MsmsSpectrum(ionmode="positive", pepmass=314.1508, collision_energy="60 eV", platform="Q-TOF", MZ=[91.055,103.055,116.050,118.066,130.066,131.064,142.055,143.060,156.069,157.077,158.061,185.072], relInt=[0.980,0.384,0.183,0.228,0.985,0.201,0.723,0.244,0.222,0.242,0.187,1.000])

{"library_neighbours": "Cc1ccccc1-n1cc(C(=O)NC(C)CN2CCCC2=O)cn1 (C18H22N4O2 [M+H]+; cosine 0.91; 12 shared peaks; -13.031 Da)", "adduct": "[M+H]+", "formula": "C17H19N3O3", "groups": "carboxylic acid, amide, benzene ring, pyrazole", "smiles": "Cc1ccccc1-n1cc(C(=O)NC(C)(C(=O)O)C2CC2)cn1"}
